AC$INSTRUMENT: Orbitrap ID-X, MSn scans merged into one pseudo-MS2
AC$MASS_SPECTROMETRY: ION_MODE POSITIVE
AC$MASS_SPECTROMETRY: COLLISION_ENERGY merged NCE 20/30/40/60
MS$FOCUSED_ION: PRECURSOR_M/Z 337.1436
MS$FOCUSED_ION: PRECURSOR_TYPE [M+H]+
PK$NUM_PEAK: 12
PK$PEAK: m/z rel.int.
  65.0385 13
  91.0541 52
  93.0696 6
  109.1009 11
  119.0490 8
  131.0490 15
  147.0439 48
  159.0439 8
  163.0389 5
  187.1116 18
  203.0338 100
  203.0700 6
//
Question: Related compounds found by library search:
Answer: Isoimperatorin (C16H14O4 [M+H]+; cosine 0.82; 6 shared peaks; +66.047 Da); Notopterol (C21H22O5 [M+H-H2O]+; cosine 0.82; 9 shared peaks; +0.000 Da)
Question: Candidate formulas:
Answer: C21H20O4 (+0.5 ppm), C11H18F2N6O4 (+1.7 ppm), C9H20F4N6OS (+2.3 ppm), C16H29ClOS2 (+4.4 ppm); 31 CHNOPSFCl formulas within 5 ppm
Question: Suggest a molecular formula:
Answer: C21H20O4
Question: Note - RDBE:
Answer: 12
Question: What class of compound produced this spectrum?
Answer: Phenylpropanoids and polyketides / Coumarins and derivatives
Question: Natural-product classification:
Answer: Shikimates and Phenylpropanoids > Coumarins > Furocoumarins
Question: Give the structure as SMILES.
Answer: C=C(C)C=CCC(C)=CCOc1c2ccoc2cc2oc(=O)ccc12
Question: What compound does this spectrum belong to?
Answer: Anhydronotoptol
Question: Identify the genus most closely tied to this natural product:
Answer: Hansenia
